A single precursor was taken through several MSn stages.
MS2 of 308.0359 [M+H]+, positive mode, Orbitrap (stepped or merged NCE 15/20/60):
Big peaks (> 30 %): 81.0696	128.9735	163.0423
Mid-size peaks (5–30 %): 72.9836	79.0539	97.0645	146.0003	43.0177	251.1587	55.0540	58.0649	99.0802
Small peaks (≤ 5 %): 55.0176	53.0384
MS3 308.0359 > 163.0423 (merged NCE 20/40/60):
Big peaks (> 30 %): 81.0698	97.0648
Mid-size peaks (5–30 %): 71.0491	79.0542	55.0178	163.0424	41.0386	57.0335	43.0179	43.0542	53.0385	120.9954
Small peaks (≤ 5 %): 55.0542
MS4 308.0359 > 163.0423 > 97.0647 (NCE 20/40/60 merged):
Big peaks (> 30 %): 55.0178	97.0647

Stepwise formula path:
C11H15ClNO5S+ -(C5H4ClNO2)-> C6H11O3S+ -(H2O2S)-> C6H9O+
Formula	C11H14ClNO5S
Smiles	S(=O)(=O)(CC1CCCCO1)NC(=O)c1ccc(Cl)o1
